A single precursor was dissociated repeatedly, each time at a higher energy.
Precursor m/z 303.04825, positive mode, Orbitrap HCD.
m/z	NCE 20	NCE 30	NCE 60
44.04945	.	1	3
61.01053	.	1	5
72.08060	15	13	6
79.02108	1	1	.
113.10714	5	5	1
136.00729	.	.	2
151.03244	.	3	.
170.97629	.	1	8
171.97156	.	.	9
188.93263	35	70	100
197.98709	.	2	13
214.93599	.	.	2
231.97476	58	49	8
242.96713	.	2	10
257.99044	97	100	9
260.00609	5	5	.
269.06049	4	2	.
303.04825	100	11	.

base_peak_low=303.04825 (C13H17Cl2N2S+); base_peak_high=188.93263 (C7H3Cl2S+)
Question: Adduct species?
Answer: [M+H]+
Question: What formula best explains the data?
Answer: C13H16Cl2N2S
Question: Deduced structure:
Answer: CCN1CCN(C(=S)c2ccc(Cl)c(Cl)c2)CC1
